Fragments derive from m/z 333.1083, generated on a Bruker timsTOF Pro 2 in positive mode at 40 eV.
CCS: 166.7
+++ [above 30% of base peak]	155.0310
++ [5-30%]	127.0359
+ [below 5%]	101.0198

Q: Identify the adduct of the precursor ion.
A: [M+H]+
Q: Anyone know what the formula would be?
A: C14H18F2N2O3S
Q: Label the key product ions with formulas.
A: 155.0310 C8H5F2O+; 127.0359 C7H5F2+
Q: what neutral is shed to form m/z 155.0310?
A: C6H14N2O2S
Q: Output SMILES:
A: Cc1cc(C(=O)N2CCN(S(C)(=O)=O)C(C)C2)c(F)cc1F
Q: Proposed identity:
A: (2S)-4-(2,4-difluoro-5-methylbenzoyl)-1-methanesulfonyl-2-methylpiperazine
